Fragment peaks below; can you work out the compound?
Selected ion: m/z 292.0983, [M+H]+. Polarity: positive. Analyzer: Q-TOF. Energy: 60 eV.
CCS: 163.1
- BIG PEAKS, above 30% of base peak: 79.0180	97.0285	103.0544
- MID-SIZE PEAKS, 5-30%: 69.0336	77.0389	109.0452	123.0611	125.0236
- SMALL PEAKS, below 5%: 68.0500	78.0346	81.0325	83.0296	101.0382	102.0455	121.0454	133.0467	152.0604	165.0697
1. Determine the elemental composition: C15H14FNO4
2. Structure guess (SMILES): O=C(CCc1cccc(F)c1)NCc1ccc(C(=O)O)o1
